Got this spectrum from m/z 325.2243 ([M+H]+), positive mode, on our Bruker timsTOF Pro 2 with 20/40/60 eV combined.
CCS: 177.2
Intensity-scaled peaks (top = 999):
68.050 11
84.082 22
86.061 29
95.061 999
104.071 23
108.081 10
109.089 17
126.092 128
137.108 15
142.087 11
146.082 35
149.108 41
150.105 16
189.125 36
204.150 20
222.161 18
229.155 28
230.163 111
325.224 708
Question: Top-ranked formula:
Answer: C16H28N4O3
Question: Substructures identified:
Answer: amide; tertiary amine; morpholine; pyrazole
Question: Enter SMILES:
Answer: CN(C)C(=O)COCC1CN(Cc2ccnn2C)CC(C)(C)O1
